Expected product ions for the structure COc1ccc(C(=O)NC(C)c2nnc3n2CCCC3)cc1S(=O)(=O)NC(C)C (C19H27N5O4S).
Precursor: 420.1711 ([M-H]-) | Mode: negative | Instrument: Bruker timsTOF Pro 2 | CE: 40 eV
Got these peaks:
>30%: 122.0290,213.0466,420.1716
5-30%: 108.0215,122.0724,228.0695,283.1585,297.0925,390.1300
<5%: 63.9644,64.9702,148.0879,160.0756,191.0917,271.0777,283.1525
CCS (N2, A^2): 197.8
